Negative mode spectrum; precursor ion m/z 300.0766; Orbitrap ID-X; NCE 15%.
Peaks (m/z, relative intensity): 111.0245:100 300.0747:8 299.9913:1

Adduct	[M-H]-
Formula	C13H11F4N3O
Smiles	Fc1ccc(OCCNc2cc(C(F)(F)F)ncn2)cc1
